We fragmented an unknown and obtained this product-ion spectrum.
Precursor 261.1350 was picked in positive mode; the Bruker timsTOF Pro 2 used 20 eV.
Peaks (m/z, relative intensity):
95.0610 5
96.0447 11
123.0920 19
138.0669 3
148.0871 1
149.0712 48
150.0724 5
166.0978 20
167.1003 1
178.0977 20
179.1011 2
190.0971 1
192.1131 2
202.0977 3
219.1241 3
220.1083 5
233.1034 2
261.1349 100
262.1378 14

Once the [M+H]+ adduct is accounted for, M = 261.1350 - 1.0073 = 260.1277 Da.
The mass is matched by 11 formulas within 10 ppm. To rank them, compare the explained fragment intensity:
C13H16N4O2 +1.5 ppm, 81%
C10H17FN4O3 -2.9 ppm, 30%
C8H17ClN8 +4.8 ppm, 26%
C11H21N2O3P -4.8 ppm, 18%
Top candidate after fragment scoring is C13H16N4O2 at +1.5 ppm with RDBE 8.
Fragment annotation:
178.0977 C9H12N3O+, loss of C4H5NO
166.0978 C8H12N3O+, loss of C5H5NO
149.0712 C8H9N2O+, loss of C5H8N2O
123.0920 C7H11N2+, loss of C6H6N2O2
96.0447 C5H6NO+, loss of C8H11N3O
Rough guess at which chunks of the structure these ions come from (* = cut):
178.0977 *CNC(=O)c1cc(C2CC2)n(C)n1
166.0978 *NC(=O)c1cc(C2CC2)n(C)n1
149.0712 *C(=O)c1cc(C2CC2)n(C)n1
123.0920 *c1cc(C2CC2)n(C)n1
Formula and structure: C13H16N4O2; c1c(C(=O)NCc2cc(C)no2)nn(C)c1C1CC1
